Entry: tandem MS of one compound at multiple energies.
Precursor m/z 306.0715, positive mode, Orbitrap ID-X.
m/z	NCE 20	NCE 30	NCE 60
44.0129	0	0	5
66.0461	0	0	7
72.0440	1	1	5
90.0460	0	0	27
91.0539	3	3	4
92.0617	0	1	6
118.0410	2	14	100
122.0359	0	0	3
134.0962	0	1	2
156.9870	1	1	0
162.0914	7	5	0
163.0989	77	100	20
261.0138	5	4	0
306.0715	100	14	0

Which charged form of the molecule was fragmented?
[M+H]+
What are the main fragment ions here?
163.0989 C10H13NO+, 90.0460 C7H6+
Proposed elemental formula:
C16H16ClNOS
Compound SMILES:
CCNC(=O)c1ccc(CSc2ccc(Cl)cc2)cc1
Common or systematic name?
4-{[(4-chlorophenyl)sulfanyl]methyl}-N-ethylbenzamide
